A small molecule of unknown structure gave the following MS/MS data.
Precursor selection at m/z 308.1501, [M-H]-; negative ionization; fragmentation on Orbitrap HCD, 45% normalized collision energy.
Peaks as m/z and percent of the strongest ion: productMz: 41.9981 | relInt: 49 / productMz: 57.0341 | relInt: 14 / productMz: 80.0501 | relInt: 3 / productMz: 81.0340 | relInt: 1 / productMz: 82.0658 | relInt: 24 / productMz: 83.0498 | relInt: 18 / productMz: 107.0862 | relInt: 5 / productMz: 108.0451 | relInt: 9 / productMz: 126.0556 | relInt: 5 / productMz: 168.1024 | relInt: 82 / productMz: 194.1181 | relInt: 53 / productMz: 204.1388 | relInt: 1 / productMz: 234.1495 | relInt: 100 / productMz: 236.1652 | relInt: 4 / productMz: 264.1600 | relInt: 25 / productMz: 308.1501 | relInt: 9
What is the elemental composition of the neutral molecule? C16H23NO5
Elucidated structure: O=C(O)C12COCC1CN(C(=O)C1(C3CC3)CCOCC1)C2
